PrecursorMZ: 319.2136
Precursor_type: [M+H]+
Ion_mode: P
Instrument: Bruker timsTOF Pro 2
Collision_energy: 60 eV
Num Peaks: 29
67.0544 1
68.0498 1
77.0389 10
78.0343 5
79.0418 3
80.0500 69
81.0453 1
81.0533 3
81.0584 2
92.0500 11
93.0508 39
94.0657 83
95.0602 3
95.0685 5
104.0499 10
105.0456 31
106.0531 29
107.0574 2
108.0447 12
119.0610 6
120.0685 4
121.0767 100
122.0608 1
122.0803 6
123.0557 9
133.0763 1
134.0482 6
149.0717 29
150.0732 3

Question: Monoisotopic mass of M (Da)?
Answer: 318.2056
Question: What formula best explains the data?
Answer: C17H26N4O2
Question: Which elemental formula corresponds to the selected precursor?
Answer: C17H27N4O2+
Question: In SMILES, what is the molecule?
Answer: C1(c2nn(C)cc2C(=O)N2CCC(N3CCOCC3)C2C)CC1
